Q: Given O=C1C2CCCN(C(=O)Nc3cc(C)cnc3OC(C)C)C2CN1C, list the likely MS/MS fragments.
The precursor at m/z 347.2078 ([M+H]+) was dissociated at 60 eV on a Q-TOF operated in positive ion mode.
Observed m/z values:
TALL [over 30%] at m/z 95.061 [C5H7N2+] / 105.045 [C6H5N2+] / 133.040 [C7H5N2O+] / 151.051 [C7H7N2O2+].
MEDIUM [5 to 30%] at m/z 78.034 [C5H4N+] / 96.081 [C6H10N+] / 123.056 [C6H7N2O+] / 155.118 [C8H15N2O+].
Collision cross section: 192.3
